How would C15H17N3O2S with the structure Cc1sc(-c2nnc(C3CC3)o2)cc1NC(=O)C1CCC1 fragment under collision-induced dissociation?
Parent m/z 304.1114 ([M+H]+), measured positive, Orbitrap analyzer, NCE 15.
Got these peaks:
big peaks at m/z 69.0331 [C4H5O+] 222.0694 [C10H12N3OS+] 236.0851 [C11H14N3OS+].
mid-size peaks at m/z 55.0539 [C4H7+] 304.1115 [C15H18N3O2S+].
small peaks at m/z 83.0487 [C5H7O+] 154.0429 [C6H8N3S+] 218.0745 [C11H12N3S+].
